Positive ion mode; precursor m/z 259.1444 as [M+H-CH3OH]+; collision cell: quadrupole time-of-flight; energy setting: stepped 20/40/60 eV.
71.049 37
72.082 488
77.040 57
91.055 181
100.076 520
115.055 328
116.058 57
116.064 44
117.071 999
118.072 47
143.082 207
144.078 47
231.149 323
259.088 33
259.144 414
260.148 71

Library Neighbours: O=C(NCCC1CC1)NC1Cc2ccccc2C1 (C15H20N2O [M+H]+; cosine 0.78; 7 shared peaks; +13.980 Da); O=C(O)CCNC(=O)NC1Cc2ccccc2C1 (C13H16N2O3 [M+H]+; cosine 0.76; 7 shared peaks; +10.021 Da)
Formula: C16H22N2O3
Fragments: 231.149 C14H19N2O+; 117.071 C9H9+; 115.055 C9H7+; 100.076 C5H10NO+; 72.082 C4H10N+
Smiles: COC(=O)C(C)(C)CNC(=O)NC1Cc2ccccc2C1
